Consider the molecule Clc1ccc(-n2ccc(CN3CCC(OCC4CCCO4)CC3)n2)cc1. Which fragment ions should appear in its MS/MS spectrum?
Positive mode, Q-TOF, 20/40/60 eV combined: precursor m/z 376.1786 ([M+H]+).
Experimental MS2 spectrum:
  111.0002:0.03 "C6H4Cl+"
  129.0581:0.05
  150.0114:0.05
  151.0192:0.06
  155.0615:0.05
  156.0692:0.11
  164.0274:0.04
  191.0382:1.00 "C10H8ClN2+"
  274.1112:0.15 "C15H17ClN3+"
  376.1796:0.75 "C20H27ClN3O2+"
Ion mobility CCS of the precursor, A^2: 199.5
